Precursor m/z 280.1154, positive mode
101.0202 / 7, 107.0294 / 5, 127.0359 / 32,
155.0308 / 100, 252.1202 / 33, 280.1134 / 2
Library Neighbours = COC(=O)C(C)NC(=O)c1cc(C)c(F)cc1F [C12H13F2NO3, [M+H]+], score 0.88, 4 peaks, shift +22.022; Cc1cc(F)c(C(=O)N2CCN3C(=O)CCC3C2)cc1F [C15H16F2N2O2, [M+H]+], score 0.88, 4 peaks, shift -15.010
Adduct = [M+H-NH3]+
Candidate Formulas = C16H22FO2P (+1.8 ppm), C15H18F2N2O2 (+3.5 ppm), C10H19ClF2N6 (+6.4 ppm), C12H22F2N2O2S (-7.9 ppm), C13H26FO2PS (-9.6 ppm); 27 CHNOPSFCl formulas within 10 ppm
Formula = C15H18F2N2O2
Fragments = 252.1202 C14H16F2NO+; 155.0308 C8H5F2O+; 127.0359 C7H5F2+; 107.0294 C7H4F+
Rdbe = 7
Smiles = Cc1cc(C(=O)N(C)C2(C(N)=O)CCCC2)c(F)cc1F
Instrument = Bruker timsTOF Pro 2
Collision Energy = 20/40/60 eV combined
Ccs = 158.3
